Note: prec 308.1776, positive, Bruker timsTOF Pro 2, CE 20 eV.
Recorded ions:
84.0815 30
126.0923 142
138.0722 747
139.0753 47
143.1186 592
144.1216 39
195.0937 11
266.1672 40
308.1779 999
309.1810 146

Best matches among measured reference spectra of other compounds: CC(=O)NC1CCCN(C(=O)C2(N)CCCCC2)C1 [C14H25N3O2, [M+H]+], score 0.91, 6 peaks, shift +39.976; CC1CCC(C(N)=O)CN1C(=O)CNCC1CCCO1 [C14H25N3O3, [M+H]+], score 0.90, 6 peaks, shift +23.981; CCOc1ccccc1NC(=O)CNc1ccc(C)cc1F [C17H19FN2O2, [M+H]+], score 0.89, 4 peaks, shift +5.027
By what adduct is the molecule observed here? [M+H]+
What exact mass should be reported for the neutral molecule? 307.1696
Candidate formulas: C9H22FN9S (+0.1 ppm), C16H22FN3O2 (+2.3 ppm), C15H27ClFNO2 (-3.6 ppm), C11H23ClFN7 (+5.1 ppm), C11H22F5N3O (+6.6 ppm); 15 CHNOPSFCl formulas within 10 ppm
Chemical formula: C16H22FN3O2
Annotate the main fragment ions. 266.1672 C14H21FN3O+, 143.1186 C7H15N2O+, 138.0722 C8H9FN+, 126.0923 C7H12NO+
functional_groups: amide; aniline nitrogen; benzene ring; piperidine; aryl fluoride
Which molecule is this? N-(1-acetylpiperidin-4-yl)-2-[(2-fluoro-3-methylphenyl)amino]acetamide
Output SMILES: CC(=O)N1CCC(NC(=O)CNc2cccc(C)c2F)CC1
